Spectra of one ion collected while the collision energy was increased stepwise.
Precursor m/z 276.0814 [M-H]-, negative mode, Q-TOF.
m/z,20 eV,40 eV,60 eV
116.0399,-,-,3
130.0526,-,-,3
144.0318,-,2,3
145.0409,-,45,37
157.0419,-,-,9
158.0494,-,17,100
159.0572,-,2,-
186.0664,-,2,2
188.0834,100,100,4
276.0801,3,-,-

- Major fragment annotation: 188.0834 C10H10N3O-; 145.0409 C8H5N2O-
- Proposed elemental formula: C13H15N3O2S
- What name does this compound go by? N-methyl-2-(methylsulfanyl)-N-[(4-oxo-3,4-dihydroquinazolin-2-yl)methyl]acetamide
- Deduced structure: CSCC(=O)N(C)Cc1nc2ccccc2c(=O)[nH]1
